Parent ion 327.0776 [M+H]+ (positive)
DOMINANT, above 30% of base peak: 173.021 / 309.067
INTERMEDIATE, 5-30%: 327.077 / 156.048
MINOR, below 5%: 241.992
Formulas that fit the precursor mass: C10H19N2O6PS (+0.6 ppm), C17H17ClF2S (-1.3 ppm), C19H15ClO3 (-2.0 ppm); 47 CHNOPSFCl formulas within 5 ppm
What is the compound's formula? C19H15ClO3
Product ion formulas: 309.067 C19H14ClO2+
Hydrogen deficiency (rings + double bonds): 12
Give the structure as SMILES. Cc1cc(Cl)ccc1OCC(=O)Oc1cccc2ccccc12
Instrument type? Orbitrap ID-X
Which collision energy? NCE 45
